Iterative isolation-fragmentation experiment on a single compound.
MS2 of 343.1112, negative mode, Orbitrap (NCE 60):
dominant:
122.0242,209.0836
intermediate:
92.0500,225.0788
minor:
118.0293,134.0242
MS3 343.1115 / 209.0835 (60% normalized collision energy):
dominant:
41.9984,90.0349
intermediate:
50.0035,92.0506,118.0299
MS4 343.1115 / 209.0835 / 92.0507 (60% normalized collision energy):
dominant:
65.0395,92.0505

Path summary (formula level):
C18H19N2O3S-, minus C4H8NO2S gives C14H11NO-, minus C8H5O gives C6H6N-
{"adduct": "[M-H]-", "formula": "C18H20N2O3S", "smiles": "Cc1cccc(C(=O)Nc2ccc(S(=O)(=O)N3CCCC3)cc2)c1", "name": "3-methyl-N-[4-(pyrrolidin-1-ylsulfonyl)phenyl]benzamide"}
